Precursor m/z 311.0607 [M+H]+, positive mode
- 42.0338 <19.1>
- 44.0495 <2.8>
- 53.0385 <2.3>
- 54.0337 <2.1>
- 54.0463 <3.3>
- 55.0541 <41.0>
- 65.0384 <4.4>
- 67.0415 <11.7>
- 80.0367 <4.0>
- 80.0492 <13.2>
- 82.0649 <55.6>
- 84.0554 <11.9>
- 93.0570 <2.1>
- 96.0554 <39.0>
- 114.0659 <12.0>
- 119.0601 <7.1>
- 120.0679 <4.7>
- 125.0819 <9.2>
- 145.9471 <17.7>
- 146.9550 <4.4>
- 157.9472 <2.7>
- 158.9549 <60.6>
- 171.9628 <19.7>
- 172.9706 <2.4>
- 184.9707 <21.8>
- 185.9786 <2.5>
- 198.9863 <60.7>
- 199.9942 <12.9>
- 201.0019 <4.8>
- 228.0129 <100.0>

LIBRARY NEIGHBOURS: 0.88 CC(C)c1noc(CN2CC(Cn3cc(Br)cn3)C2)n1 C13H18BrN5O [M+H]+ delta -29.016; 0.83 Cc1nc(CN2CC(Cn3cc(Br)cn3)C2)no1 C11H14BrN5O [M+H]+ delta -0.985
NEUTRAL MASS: 310.0542
FORMULA: C11H15BrN6
FRAGMENTS: 228.0129 C8H11BrN3+; 198.9863 C7H8BrN2+; 158.9549 C4H4BrN2+; 82.0649 C5H8N+; 55.0541 C4H7+
SMILES: Cn1ncnc1CN1CC(Cn2cc(Br)cn2)C1
INSTRUMENT: Orbitrap ID-X
COLLISION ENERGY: NCE 60
